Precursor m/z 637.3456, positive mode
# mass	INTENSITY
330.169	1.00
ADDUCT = [2M+Na]+
FORMULA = C17H25NO4
PRECURSOR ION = C34H50N2NaO8+
FRAGMENTS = 330.169 C17H25NNaO4+
INSTRUMENT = Bruker timsTOF Pro 2
COLLISION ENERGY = 20 eV
CCS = 244.0
